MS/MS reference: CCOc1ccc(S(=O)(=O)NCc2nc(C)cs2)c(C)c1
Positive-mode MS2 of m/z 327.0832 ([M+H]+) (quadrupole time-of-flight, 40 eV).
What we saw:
m/z (Th)	Height [%]	label
72.003	5
77.039	13	C6H5+
79.054	11	C6H7+
91.054	5	C7H7+
107.050	100	C7H7O+
112.022	44	C5H6NS+
114.018	3
123.045	15
135.081	18	C9H11O+
151.076	5
199.043	3	C9H11O3S+
